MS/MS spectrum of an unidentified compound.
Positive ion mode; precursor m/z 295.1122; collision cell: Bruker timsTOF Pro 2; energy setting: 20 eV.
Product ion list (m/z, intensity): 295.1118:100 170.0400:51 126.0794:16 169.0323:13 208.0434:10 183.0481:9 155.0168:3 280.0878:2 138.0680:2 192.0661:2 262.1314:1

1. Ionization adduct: [M+H]+
2. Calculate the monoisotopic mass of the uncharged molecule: 294.1038
3. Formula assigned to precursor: C14H19N2O3S+
4. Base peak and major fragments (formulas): 170.0400 C8H10O2S+, 169.0323 C8H9O2S+, 126.0794 C6H10N2O+
5. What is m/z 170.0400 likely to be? C8H10O2S+
6. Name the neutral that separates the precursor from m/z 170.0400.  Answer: C6H9N2O
7. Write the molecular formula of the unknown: C14H18N2O3S
8. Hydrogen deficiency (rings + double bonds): 7
9. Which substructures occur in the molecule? methoxy; thioether; benzene ring
10. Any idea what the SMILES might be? c1(C(C)C)nnc(CSc2ccc(OC)c(OC)c2)o1
